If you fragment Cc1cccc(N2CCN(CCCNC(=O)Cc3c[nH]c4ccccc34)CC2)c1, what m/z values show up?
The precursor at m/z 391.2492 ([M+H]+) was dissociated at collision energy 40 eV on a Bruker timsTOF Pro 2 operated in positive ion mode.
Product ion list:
> 130.066   95
> 158.061   5
> 159.092   11
> 187.088   8
> 189.139   3
> 215.118   100
> 217.170   3
> 391.251   2
